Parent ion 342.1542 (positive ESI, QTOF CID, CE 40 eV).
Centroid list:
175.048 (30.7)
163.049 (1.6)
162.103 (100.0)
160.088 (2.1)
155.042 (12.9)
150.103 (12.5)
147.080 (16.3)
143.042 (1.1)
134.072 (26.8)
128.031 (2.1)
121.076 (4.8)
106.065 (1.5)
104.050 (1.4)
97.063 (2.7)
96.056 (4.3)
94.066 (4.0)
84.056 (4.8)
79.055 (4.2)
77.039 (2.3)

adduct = [M+H]+
formula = C15H18F3N5O
fragments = 175.048 C7H6F3N2+; 134.072 C7H8N3+; 121.076 C7H9N2+; 94.066 C6H8N+; 84.056 C3H6N3+
groups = alcohol, pyridine, trifluoromethyl
smiles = c1ccc(NCC2CC(c3nnc(C)[nH]3)CC2O)nc1C(F)(F)F
